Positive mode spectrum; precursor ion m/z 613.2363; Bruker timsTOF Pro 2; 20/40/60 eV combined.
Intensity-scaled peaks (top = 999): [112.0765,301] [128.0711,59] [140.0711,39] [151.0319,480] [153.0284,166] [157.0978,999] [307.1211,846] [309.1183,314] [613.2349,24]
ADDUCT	[2M+H]+
FORMULA	C16H19ClN2O2
SMILES	CC1(C(=O)NC2CCc3c(Cl)cccc32)CCC(=O)NC1
